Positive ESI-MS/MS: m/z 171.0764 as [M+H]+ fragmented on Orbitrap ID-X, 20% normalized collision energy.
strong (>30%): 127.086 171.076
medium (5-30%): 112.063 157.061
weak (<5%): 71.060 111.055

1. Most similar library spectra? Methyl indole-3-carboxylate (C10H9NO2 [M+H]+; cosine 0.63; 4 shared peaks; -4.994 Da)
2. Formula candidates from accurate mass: C7H10N2O3 (-0.1 ppm), C5H12F2N2S (+1.2 ppm)
3. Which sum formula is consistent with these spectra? C7H10N2O3
4. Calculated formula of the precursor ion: C7H11N2O3+
5. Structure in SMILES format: COc1c(C(=O)O)c(C)nn1C
